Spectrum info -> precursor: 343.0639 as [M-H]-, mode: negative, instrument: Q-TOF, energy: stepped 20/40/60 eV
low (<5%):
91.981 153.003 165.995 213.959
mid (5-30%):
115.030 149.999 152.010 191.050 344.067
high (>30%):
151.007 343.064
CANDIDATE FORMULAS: C13H17ClN4O3S (+0.5 ppm), C9H15F6N2O3P (-3.7 ppm), C10H16Cl2F2N6O (-5.5 ppm); 115 CHNOPSFCl formulas within 10 ppm
FORMULA: C13H17ClN4O3S
FRAGMENTS: 191.050 C6H11N2O3S-; 151.007 C7H4ClN2-; 115.030 C7H3N2-
SMILES: CN1CCC(O)(CNS(=O)(=O)c2c[nH]c3ncc(Cl)cc23)C1
NAME: 5-chloro-N-[(3-hydroxy-1-methylpyrrolidin-3-yl)methyl]-1H-pyrrolo[2,3-b]pyridine-3-sulfonamide
